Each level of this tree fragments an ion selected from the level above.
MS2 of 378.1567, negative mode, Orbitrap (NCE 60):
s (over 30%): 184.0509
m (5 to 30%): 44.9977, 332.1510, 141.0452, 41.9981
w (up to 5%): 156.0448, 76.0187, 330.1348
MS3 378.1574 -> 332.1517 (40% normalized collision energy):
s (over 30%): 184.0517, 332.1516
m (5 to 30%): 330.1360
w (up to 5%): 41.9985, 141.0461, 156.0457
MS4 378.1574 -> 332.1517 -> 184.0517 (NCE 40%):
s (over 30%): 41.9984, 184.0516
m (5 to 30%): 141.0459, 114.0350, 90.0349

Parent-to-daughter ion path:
C20H20N5O3- -(CH2O2)-> C19H18N5O- -(C9H12N2)-> C10H6N3O-
- PRECURSOR_TYPE: [M+HCOO]-
- What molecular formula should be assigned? C19H19N5O
- Structure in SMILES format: n1cc(C(=O)Nc2cccc(-c3ccn[nH]3)c2)ccc1N1CCCC1
